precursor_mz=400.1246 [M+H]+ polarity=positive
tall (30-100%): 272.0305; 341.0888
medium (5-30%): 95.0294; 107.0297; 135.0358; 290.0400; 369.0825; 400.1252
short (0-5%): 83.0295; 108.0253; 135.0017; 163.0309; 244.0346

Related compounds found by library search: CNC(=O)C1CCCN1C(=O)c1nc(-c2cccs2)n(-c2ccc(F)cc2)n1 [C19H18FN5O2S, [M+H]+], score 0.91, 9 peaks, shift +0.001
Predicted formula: C19H18FN5O2S
Major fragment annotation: 369.0825 C18H14FN4O2S+, 341.0888 C17H14FN4OS+, 272.0305 C13H7FN3OS+
Neutral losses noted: CH5N (methylamine) to 369.0825
Canonical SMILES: CNC(=O)C1CCCN1C(=O)c1nc(-c2cccs2)n(-c2cccc(F)c2)n1
MS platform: Bruker timsTOF Pro 2
Which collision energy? stepped 20/40/60 eV
Collision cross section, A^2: 193.3
